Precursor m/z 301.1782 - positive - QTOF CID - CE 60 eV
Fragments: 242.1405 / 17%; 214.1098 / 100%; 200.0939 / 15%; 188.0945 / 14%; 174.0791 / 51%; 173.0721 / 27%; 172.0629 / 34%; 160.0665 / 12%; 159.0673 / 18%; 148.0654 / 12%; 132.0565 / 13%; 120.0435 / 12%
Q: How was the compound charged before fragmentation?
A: [M+H]+
Q: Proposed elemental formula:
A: C15H20N6O
Q: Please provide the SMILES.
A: NC(=O)CC1CCCCN1c1ncnc2c1ncn2C1CC1
Q: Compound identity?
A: 2-[1-(9-cyclopropyl-9H-purin-6-yl)piperidin-2-yl]acetamide
